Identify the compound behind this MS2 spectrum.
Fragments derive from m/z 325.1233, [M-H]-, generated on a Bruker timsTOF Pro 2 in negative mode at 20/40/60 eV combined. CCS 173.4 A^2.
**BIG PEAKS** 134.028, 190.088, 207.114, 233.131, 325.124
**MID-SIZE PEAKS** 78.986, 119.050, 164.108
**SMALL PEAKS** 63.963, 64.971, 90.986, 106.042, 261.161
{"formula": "C15H22N2O4S", "smiles": "CC(CCc1ccc(O)cc1)NC(=O)N1CCS(=O)(=O)CC1", "name": "N-[4-(4-hydroxyphenyl)butan-2-yl]-1,1-dioxo-1lambda6-thiomorpholine-4-carboxamide"}
